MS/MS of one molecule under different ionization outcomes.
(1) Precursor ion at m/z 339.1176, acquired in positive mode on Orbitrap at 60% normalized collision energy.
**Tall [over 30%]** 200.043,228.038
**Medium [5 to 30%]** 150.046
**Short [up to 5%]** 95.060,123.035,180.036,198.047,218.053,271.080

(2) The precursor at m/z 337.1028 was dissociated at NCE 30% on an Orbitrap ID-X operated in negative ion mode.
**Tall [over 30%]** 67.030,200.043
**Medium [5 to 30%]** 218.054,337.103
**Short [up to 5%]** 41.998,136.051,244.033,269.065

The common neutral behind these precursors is 338.1103 from 339.1176 as [M+H]+; 338.1101 from 337.1028 as [M-H]-.
What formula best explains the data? C14H13F3N6O. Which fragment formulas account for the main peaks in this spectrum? from the [M-H]- precursor, 200.043 C8H5F3N3-, 136.051 C6H6N3O-, 67.030 C3H3N2-. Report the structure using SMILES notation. n1(CCNC(=O)c2cnc3c(c2)c(C(F)(F)F)nn3C)cccn1.
